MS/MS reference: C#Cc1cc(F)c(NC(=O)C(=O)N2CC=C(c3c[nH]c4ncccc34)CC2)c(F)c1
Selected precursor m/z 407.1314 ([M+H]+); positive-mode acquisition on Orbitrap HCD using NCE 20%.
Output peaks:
200.1183   120 <C12H14N3+>, 226.0979   24 <C13H12N3O+>, 228.1134   171 <C13H14N3O+>, 329.0498   25, 347.0608   21, 407.1314   999 <C22H17F2N4O2+>
